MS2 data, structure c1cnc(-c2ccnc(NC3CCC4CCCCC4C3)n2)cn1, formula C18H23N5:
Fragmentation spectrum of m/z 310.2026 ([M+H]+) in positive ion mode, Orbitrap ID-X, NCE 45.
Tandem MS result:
<pre>
(67.054 : 61)
(69.044 : 22)
(69.070 : 21)
(81.070 : 322)
(95.085 : 272)
(133.063 : 29)
(174.077 : 999)
(310.204 : 22)
</pre>
